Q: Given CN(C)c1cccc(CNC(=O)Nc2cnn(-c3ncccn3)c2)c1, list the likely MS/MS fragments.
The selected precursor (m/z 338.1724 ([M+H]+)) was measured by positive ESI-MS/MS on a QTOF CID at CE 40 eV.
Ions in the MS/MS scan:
No.	mz	Rel. Int.	Annotation
1	77.039	38	C6H5+
2	91.055	114	C7H7+
3	93.070	85	C7H9+
4	94.066	44
5	106.040	31
6	108.056	91
7	118.066	44	C8H8N+
8	119.073	79	C8H9N+
9	132.056	44
10	133.052	46
11	134.097	999	C9H12N+
12	135.067	71
13	161.046	62
14	162.078	175	C7H8N5+
15	177.103	42	C10H13N2O+
16	188.057	619	C8H6N5O+
